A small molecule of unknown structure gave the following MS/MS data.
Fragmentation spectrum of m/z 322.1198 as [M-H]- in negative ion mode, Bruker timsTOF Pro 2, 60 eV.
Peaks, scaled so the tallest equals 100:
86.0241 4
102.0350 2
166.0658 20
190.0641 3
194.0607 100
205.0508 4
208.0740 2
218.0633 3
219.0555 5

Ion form [M-H]-; neutral M computed as 322.1198 + 1.0073 = 323.1271.
Elemental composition C18H17N3O3 (+0.3 ppm, RDBE 12), picked from 43 formulas within 10 ppm.
Observed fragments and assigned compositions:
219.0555 C14H7N2O-, loss of C4H9NO2
218.0633 C15H8NO-, loss of C3H8N2O2
194.0607 C13H8NO-, loss of C5H8N2O2
166.0658 C12H8N-, loss of C6H8N2O3
86.0241 C3H4NO2-, loss of C15H12N2O
Which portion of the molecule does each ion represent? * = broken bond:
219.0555 *NC(=O)c1ccccc1-c1ccccc1C#N
194.0607 *NC(=O)c1ccccc1-c1ccccc1*
86.0241 *C(O)C(=O)NC
Formula C18H17N3O3 - structure CNC(=O)C(O)CNC(=O)c1ccccc1-c1ccccc1C#N.
This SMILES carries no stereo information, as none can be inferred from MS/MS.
